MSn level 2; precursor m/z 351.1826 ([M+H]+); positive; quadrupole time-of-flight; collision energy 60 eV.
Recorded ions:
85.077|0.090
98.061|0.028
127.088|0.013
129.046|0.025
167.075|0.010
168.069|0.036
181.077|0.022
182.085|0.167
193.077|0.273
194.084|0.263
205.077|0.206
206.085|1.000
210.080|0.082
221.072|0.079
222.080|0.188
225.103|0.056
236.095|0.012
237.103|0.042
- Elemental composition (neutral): C20H22N4O2
- SMILES: COc1ccc(-n2c(CN3CCNC(=O)CC3)nc3ccccc32)cc1
